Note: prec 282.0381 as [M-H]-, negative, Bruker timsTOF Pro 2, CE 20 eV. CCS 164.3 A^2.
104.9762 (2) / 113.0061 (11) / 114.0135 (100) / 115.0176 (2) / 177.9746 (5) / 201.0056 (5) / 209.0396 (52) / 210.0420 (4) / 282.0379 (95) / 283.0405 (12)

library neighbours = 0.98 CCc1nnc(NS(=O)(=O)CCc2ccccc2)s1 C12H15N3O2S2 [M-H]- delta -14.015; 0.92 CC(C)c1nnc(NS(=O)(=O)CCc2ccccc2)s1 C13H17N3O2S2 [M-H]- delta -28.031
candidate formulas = C8H14NO8P (-1.2 ppm), C11H13N3O2S2 (+1.6 ppm), C8H9ClF3N5O (+2.1 ppm), C7H14Cl2F3N3O (-4.3 ppm), C15H9NO5 (-9.5 ppm); 45 CHNOPSFCl formulas within 10 ppm
formula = C11H13N3O2S2
fragments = 177.9746 C3H4N3O2S2-, 114.0135 C3H4N3S-
smiles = Cc1nnc(NS(=O)(=O)CCc2ccccc2)s1
